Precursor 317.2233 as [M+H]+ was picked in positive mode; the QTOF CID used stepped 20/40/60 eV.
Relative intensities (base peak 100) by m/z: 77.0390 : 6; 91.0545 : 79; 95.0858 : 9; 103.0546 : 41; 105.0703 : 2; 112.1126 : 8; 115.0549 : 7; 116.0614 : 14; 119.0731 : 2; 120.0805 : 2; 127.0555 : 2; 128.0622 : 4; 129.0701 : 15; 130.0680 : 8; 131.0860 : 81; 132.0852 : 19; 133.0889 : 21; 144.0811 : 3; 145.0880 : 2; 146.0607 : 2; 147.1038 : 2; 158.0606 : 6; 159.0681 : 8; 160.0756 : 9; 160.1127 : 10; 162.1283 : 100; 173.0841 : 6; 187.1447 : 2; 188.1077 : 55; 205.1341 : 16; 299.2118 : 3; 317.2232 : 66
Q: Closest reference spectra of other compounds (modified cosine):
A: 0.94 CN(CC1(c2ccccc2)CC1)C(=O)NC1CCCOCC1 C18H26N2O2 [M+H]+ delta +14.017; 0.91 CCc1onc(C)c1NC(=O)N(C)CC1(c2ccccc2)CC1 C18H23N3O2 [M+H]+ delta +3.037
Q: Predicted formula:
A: C19H28N2O2
Q: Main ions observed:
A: 188.1077 C12H14NO+, 162.1283 C11H16N+, 131.0860 C10H11+, 103.0546 C8H7+, 91.0545 C7H7+
Q: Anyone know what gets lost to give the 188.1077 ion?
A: C7H15NO
Q: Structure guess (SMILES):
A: CN(CC1(c2ccccc2)CC1)C(=O)NC1CCCC1CCO
